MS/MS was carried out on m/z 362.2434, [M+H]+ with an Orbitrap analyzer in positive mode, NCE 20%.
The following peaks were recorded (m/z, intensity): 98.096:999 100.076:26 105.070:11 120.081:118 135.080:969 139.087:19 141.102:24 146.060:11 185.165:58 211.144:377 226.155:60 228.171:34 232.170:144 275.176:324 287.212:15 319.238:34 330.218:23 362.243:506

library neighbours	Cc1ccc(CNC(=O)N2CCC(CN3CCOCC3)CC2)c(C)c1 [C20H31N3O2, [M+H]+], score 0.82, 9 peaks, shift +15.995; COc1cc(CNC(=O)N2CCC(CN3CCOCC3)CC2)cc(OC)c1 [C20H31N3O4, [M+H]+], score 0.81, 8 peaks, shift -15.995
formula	C20H31N3O3
smiles	COCc1ccc(CNC(=O)N2CCC(CN3CCOCC3)CC2)cc1
